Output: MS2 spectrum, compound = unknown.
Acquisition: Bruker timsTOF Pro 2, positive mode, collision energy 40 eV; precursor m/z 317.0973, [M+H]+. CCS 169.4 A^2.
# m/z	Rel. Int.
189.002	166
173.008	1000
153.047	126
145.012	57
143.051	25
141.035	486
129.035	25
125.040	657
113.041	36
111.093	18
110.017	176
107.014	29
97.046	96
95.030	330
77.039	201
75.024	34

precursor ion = C13H18FN2O4S+
formula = C13H17FN2O4S
rdbe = 6
smiles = COc1ccc(S(=O)(=O)NC2C(=O)NCC2(C)C)cc1F
